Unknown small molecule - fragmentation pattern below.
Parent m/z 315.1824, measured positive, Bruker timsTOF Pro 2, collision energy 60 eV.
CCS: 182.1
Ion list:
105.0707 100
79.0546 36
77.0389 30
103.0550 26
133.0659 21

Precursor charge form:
[M+H]+
State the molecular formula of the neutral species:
C17H22N4O2
Top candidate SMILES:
Cc1cc(C)cc(C(=O)N2CCN(Cc3nc(C)no3)CC2)c1
